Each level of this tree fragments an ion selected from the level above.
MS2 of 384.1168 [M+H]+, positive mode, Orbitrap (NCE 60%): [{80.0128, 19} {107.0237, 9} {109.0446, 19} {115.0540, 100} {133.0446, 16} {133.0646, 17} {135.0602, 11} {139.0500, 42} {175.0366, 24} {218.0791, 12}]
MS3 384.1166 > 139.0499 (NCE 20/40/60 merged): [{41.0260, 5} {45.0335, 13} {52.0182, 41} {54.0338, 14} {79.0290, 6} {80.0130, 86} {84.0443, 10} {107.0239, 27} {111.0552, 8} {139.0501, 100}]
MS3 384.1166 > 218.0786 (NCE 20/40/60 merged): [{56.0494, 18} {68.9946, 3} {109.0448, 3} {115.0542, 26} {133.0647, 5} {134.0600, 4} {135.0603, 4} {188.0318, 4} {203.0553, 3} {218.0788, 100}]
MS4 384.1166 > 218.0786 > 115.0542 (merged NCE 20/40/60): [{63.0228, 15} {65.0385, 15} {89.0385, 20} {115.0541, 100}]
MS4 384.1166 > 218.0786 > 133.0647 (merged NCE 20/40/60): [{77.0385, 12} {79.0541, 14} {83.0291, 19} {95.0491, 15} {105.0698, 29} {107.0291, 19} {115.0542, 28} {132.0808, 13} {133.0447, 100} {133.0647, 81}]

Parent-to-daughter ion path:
C17H17F3N3O4+ -(C11H10F3NO2)-> C6H7N2O2+
C17H17F3N3O4+ -(C7H6N2O3)-> C10H11F3NO+ -(CH4F3NO)-> C9H7+
C17H17F3N3O4+ -(C7H6N2O3)-> C10H11F3NO+ -(CH2F3N)-> C9H9O+
Formula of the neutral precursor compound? C17H16F3N3O4
SMILES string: COC(=O)c1cnn(CC(=O)NC2(c3ccc(OC(F)(F)F)cc3)CC2)c1
